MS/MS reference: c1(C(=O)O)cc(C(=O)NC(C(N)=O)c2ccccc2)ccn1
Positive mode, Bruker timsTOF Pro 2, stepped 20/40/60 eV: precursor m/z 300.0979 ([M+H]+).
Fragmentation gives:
strong (>30%): 122.024 255.077
medium (5-30%): 150.019 140.035
weak (<5%): 66.035
CCS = 169.7
